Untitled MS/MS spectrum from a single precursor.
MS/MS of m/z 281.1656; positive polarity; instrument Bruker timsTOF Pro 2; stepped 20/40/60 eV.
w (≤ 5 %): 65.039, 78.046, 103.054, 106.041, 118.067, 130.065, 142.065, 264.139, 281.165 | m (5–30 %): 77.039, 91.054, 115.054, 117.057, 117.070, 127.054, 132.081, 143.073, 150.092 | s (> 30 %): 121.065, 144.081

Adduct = [M+H]+
Neutral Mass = 280.1576
Precursor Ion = C18H21N2O+
Fragments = 150.092 C9H12NO+, 144.081 C10H10N+, 143.073 C10H9N+, 121.065 C8H9O+, 91.054 C7H7+
Diagnostic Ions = 91.054 = benzyl/tropylium; 77.039 = phenyl
Formula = C18H20N2O
Rdbe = 10
Groups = methoxy, secondary amine, benzene ring, indole
Smiles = c1(CNCCc2c[nH]c3ccccc23)cccc(OC)c1
Name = [2-(1H-indol-3-yl)ethyl][(3-methoxyphenyl)methyl]amine
